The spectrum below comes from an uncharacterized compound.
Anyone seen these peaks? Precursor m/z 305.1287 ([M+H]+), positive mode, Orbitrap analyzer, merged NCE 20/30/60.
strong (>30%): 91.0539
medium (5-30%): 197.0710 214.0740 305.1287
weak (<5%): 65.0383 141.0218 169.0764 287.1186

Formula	C19H16N2O2
Smiles	OCc1ccc(-c2nn(Cc3ccccc3)c3ccccc23)o1
Name	yc-1
